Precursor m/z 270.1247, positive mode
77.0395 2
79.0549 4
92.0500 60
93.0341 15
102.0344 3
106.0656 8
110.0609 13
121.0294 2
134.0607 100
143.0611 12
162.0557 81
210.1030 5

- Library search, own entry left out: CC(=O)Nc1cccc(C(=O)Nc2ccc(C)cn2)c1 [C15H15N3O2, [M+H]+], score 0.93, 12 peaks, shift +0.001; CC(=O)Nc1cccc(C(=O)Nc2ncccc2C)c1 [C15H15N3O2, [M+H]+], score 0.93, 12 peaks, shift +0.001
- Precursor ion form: [M+H]+
- Predicted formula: C15H15N3O2
- Exercise: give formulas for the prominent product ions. 162.0557 C9H8NO2+; 134.0607 C8H8NO+; 92.0500 C6H6N+
- What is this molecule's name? 3-acetamido-N-(6-methylpyridin-2-yl)benzamide
- Molecular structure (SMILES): CC(=O)Nc1cccc(C(=O)Nc2cccc(C)n2)c1
- Which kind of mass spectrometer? Bruker timsTOF Pro 2
- Collision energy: 40 eV
- Collision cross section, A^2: 163.5
